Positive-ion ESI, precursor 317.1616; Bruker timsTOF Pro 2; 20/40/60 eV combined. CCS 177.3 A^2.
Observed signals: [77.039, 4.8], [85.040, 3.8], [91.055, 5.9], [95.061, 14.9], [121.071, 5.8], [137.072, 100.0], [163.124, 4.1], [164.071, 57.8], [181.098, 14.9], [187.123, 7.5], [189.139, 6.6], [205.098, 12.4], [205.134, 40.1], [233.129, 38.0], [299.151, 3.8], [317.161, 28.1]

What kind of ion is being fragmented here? [M+H]+. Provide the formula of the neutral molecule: C16H20N4O3. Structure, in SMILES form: o1nc(C(=O)NC2(c3noc(C)n3)CCC2)c2c1CCCCC2.
